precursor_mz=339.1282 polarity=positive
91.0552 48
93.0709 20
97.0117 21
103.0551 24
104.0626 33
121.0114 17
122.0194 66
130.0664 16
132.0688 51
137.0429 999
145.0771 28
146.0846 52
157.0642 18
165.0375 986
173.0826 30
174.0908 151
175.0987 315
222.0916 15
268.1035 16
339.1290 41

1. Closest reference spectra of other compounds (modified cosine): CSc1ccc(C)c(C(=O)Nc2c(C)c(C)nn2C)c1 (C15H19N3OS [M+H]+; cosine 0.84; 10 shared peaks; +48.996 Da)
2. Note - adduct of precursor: [M+H]+
3. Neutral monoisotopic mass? 338.1201
4. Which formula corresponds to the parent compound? C18H18N4OS
5. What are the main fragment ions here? 175.0987 C9H11N4+, 165.0375 C9H9OS+, 137.0429 C8H9S+
6. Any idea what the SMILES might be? CSc1ccc(C)c(C(=O)Nc2[nH]nc(-c3ccncc3)c2C)c1
7. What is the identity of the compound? 2-methyl-N-[4-methyl-3-(pyridin-4-yl)-1H-pyrazol-5-yl]-5-(methylsulfanyl)benzamide
8. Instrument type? Bruker timsTOF Pro 2
9. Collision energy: 40 eV
10. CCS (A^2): 188.1
